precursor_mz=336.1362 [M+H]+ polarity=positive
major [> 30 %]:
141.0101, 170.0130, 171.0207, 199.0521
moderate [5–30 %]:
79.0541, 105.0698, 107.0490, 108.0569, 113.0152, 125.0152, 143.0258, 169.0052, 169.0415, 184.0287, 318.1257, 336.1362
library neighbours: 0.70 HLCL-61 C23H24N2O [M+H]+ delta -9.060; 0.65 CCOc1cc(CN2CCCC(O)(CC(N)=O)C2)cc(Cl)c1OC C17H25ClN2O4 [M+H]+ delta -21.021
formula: C18H22ClNO3
fragments: 199.0521 C10H12ClO2+, 171.0207 C8H8ClO2+, 170.0130 C8H7ClO2+, 169.0415 C9H10ClO+, 141.0101 C7H6ClO+
smiles: CCOc1c(CNCC(O)c2ccccc2)cc(Cl)cc1OC
instrument: Orbitrap ID-X
collision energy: NCE 20/30/60 merged
